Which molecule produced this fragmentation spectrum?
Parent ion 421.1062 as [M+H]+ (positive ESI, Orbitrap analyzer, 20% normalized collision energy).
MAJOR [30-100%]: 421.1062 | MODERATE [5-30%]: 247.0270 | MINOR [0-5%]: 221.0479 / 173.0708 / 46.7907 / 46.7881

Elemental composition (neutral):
C22H17ClN4O3
Best-matching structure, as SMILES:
Cn1nc(CC(=O)Nc2ccc(Oc3ccncc3)c(Cl)c2)c2ccccc2c1=O
Proper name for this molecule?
N-[3-chloro-4-(pyridin-4-yloxy)phenyl]-2-(3-methyl-4-oxo-3,4-dihydrophthalazin-1-yl)acetamide
